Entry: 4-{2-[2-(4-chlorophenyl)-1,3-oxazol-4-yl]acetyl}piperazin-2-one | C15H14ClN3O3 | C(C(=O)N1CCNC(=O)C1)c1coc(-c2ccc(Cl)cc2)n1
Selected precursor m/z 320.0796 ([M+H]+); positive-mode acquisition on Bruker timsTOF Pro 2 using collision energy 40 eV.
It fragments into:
72.0454	37	C3H6NO+
99.0557	59	C4H7N2O+
101.0715	219	C4H9N2O+
102.0486	63
111.0004	95	C6H4Cl+
137.0161	999
138.9958	495
164.0268	291	C9H7ClN+
183.0772	40
192.0216	139	C10H7ClNO+
220.0163	452	C11H7ClNO2+
263.0588	55	C13H12ClN2O2+
Collision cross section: 174.9
